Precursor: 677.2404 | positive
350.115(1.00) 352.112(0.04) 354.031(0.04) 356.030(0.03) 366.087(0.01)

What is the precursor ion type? [2M+Na]+. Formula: C14H21N3O4S. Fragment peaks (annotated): 350.115 C14H21N3NaO4S+. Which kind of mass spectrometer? Bruker timsTOF Pro 2. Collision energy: 40 eV. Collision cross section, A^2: 251.2.
